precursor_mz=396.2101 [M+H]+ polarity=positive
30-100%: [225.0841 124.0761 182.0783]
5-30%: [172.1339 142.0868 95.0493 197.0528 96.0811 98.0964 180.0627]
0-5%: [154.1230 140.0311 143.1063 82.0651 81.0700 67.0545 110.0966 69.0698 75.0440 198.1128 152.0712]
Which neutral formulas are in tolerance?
C20H27F2N3O3 (+2.0 ppm), C24H30NO2P (+3.6 ppm), C18H24F3N7 (-4.3 ppm), C15H30FN5O4S (+6.5 ppm), C19H35ClFNO2S (-8.3 ppm); 62 CHNOPSFCl formulas within 10 ppm
Empirical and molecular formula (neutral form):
C20H27F2N3O3
Contained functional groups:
alcohol, aniline nitrogen, urea, benzene ring, piperidine, pyrrolidine, aryl fluoride
Structure, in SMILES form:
O=C(NC1CCN(c2c(F)cccc2F)C1)N1CCC2(CC1)CC(O)CCO2
Instrument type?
Bruker timsTOF Pro 2
Which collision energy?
40 eV
Collision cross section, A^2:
195.8
